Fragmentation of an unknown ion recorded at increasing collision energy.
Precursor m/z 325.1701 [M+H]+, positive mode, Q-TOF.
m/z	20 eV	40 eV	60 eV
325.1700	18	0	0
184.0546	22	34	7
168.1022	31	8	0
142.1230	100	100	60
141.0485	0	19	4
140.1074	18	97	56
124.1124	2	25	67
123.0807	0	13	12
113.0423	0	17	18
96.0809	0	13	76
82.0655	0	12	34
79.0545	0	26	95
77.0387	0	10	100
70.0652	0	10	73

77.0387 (C6H5+) becomes the base peak at high energy, while 142.1230 (C8H16NO+) holds that role at low energy.
From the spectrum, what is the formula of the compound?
C15H24N4O2S
Proposed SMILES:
CC(C)c1nnc(CNC(=O)N2CCCC2C2CCCO2)s1
